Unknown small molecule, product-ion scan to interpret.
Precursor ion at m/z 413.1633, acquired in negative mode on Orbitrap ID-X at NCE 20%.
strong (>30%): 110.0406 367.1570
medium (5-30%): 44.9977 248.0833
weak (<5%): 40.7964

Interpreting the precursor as [M+HCOO]- gives M = 413.1633 - 44.9982, i.e. 368.1651 Da.
Taking C20H21FN4O2 from the 37 candidates at 5 ppm (+0.7 ppm error, RDBE 12).
With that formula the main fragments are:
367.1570 C20H20FN4O2-, loss of formic acid from the adduct (CH2O2)
110.0406 C6H5FN-, loss of C15H17N3O4
Substructure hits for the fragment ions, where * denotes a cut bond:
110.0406 *Nc1ccc(F)cc1
Our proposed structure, O=C(Nc1ccc(F)cc1)NC1CCN(C(=O)N2CCc3ccccc32)C1, matches the formula C20H21FN4O2.
